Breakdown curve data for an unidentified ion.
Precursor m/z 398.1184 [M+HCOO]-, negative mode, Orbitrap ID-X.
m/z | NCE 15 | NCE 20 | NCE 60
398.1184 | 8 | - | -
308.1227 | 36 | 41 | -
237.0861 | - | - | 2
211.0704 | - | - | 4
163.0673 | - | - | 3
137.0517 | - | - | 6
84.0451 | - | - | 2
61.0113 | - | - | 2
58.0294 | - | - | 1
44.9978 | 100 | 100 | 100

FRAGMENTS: 308.1227 C15H19FN3OS-; 44.9978 CHO2-
FORMULA: C16H20FN3O3S
NAME: Sutezolid
SMILES: C1CN(c2ccc(N3CC(CNC(C)=O)OC3=O)cc2F)CCS1
